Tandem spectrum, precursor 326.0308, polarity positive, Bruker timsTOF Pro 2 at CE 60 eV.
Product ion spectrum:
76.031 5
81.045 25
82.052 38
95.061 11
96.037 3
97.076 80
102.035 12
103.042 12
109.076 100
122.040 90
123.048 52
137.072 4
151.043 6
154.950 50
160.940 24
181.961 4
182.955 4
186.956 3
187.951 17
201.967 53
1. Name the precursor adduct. [M+H]+
2. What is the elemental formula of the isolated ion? C13H14BrFN3O+
3. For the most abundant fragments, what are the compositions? 201.967 C7H6BrFN+; 123.048 C7H6FN+; 122.040 C7H5FN+; 109.076 C6H9N2+; 97.076 C5H9N2+
4. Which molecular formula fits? C13H13BrFN3O
5. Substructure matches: amide; benzene ring; imidazole; aryl fluoride; aryl bromide
6. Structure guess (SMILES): CCc1nccn1CC(=O)Nc1ccc(Br)cc1F
